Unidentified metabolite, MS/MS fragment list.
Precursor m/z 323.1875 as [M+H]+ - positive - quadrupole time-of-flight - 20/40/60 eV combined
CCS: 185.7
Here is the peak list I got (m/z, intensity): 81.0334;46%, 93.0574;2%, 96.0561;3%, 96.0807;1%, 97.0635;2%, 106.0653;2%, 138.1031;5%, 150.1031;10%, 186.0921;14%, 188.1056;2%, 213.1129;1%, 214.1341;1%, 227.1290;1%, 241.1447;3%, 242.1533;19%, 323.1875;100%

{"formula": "C19H22N4O", "smiles": "c1coc(CNc2ccc(Cc3nnc4n3CCCCC4)cc2)c1"}
